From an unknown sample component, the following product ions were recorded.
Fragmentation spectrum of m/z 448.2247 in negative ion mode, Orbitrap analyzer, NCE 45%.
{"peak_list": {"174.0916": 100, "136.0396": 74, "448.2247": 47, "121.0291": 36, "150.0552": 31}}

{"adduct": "[M-H]-", "formula": "C26H31N3O4", "smiles": "CCC(=O)Nc1ccc2c(c1)CN(C(=O)c1ccccc1OC)C(C(=O)N1CCCCC1)C2", "name": "N-[2-(2-METHOXYBENZOYL)-3-(PIPERIDINE-1-CARBONYL)-1,2,3,4-TETRAHYDROISOQUINOLIN-7-YL]PROPANAMIDE"}
